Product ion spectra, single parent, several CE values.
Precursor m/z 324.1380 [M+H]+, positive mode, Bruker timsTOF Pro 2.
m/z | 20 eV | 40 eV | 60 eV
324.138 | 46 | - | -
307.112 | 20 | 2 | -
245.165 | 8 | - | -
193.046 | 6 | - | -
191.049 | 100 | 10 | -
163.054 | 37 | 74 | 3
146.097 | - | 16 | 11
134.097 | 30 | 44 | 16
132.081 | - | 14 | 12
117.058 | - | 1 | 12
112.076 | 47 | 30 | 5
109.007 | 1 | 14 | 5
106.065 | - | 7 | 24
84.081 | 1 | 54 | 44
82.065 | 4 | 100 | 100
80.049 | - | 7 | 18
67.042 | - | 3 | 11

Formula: C15H21N3O3S
Name: 4-(2-methyl-2,3-dihydro-1H-indole-1-carbonyl)piperidine-1-sulfonamide
Smiles: CC1Cc2ccccc2N1C(=O)C1CCN(S(N)(=O)=O)CC1
